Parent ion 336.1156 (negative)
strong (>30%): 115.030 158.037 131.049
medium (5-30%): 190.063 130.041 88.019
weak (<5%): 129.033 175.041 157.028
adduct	[M-H]-
candidate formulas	C13H24ClN3O3S (+0.6 ppm), C16H17F2N3O3 (-2.7 ppm), C11H21ClFN7S (-6.8 ppm), C9H20ClN9OS (+8.5 ppm), C15H12FN9 (+8.6 ppm); 59 CHNOPSFCl formulas within 10 ppm
formula	C16H17F2N3O3
fragments	130.041 C7H4N3-; 115.030 C7H3N2-
groups	ester; amide; methoxy; benzene ring; imidazole
smiles	COC(=O)c1cccc2[nH]c(NC(=O)C3CCC(F)(F)CC3)nc12
instrument	Bruker timsTOF Pro 2
collision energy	60 eV
ccs	179.8
